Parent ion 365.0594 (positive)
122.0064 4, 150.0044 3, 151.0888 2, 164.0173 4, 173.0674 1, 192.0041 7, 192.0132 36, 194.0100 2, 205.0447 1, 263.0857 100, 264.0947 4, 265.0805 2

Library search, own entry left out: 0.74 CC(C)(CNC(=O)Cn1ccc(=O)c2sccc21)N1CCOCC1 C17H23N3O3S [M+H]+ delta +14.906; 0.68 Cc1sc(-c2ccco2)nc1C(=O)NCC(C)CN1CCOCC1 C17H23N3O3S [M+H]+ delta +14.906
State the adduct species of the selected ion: [M+Na]+
Possible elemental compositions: C17H14F4OS (+0.1 ppm), C13H20ClFO5S (-0.6 ppm), C14H18N2O4S2 (-1.8 ppm), C13H17ClF2O6 (+5.9 ppm), C9H13F3N6O3S (-5.9 ppm); 113 CHNOPSFCl formulas within 10 ppm
Formula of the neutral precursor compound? C14H18N2O4S2
Give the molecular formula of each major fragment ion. 264.0947 C13H16N2O2S+, 263.0857 C13H15N2O2S+, 122.0064 C6H4NS+
What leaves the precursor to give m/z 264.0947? CH2NaO2S
Ring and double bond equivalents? 7
Annotated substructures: amide, sulfone, thiophene
In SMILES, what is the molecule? Cc1oc(-c2cccs2)nc1C(=O)N(C)C(C)CS(C)(=O)=O
Instrument: Bruker timsTOF Pro 2
Energy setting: 40 eV
CCS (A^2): 179.7
